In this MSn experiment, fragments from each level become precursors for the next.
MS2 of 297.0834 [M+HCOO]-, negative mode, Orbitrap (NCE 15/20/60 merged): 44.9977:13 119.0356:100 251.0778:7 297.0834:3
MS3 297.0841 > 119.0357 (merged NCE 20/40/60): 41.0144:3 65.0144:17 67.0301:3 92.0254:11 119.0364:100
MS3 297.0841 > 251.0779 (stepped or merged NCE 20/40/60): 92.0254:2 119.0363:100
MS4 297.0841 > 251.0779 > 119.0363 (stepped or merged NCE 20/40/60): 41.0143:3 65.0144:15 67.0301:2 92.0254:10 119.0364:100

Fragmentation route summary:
C11H13N4O6- -(C6H10O6)-> C5H3N4-
C11H13N4O6- -(CH2O2)-> C10H11N4O4- -(C5H8O4)-> C5H3N4-
{"formula": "C10H12N4O4", "class": "Nucleosides, nucleotides, and analogues > Purine nucleosides", "smiles": "O1C(CO)C(O)C(O)C1n1cnc2cncnc21", "name": "Nebularine"}
